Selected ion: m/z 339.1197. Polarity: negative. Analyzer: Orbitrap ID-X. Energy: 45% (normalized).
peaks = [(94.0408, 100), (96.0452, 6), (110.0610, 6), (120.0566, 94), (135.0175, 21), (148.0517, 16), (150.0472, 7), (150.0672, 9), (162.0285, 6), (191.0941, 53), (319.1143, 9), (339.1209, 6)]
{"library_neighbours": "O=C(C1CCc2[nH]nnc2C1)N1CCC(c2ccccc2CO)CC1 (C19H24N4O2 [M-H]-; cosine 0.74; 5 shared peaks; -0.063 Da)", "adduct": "[M-H]-", "neutral_mass": "340.1259", "candidate_formulas": "C13H22F2N2O4S (+0.4 ppm), C12H20F3N4O2P (-1.8 ppm), C16H24N2O2S2 (-2.8 ppm), C14H15F3N6O (+3.0 ppm), C14H23F3N2S2 (+4.4 ppm); 33 CHNOPSFCl formulas within 5 ppm", "formula": "C14H15F3N6O", "precursor_ion": "C14H14F3N6O-", "groups": "amide, imidazole, trifluoromethyl", "smiles": "O=C(C1CCc2n[nH]nc2C1)N1CCn2c(cnc2C(F)(F)F)C1"}
